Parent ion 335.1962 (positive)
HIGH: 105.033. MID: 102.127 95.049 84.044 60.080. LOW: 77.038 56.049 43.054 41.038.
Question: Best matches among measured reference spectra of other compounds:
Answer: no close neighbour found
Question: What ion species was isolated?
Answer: [M+H]+
Question: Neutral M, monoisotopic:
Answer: 334.1893
Question: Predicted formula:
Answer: C18H26N2O4
Question: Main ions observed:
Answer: 105.033 C7H5O+; 102.127 C6H16N+; 95.049 C6H7O+; 84.044 C4H6NO+; 60.080 C3H10N+
Question: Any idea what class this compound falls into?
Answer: Organic acids and derivatives > Carboxylic acids and derivatives > Amino acids, peptides, and analogues
Question: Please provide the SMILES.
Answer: CCCN(CCC)C(=O)C(CCC(=O)O)NC(=O)c1ccccc1
Question: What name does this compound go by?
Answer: proglumide
Question: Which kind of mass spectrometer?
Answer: Orbitrap ID-X
Question: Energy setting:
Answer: NCE 60%
